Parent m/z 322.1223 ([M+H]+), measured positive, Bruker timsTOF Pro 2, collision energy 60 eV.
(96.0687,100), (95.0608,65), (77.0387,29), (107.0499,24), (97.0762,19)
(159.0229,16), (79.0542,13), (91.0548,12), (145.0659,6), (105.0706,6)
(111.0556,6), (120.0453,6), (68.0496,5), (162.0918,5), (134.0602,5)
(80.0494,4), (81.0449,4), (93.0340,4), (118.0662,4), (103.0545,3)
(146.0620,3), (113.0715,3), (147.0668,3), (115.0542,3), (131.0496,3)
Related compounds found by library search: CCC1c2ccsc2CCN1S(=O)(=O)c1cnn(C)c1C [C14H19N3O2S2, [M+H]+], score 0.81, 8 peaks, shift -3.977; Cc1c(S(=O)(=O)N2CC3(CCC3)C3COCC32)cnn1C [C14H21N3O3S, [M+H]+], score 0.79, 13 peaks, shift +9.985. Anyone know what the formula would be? C15H19N3O3S. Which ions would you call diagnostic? 91.0548 = benzyl/tropylium; 77.0387 = phenyl. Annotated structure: Cc1c(S(=O)(=O)N2Cc3ccccc3OC(C)C2)cnn1C.
